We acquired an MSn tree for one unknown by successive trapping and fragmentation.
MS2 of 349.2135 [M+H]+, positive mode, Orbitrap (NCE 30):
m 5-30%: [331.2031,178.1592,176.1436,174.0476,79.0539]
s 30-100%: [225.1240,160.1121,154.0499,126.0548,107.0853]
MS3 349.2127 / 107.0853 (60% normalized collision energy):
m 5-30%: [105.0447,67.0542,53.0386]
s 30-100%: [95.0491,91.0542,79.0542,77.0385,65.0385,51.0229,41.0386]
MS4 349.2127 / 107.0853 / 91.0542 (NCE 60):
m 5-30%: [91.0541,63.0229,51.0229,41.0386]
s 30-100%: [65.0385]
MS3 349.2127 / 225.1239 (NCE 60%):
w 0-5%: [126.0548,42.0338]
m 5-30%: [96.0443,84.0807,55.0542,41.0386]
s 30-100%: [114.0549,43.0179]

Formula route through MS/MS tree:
C19H29N2O4+, minus C11H18N2O4 gives C8H11+, minus CH4 gives C7H7+
C19H29N2O4+, minus C8H12O gives C11H17N2O3+
Formula	C19H28N2O4
Smiles	Cc1cc(COCC(=O)N2CC(C)(C)OC3(CC4CCC3C4)C2)no1
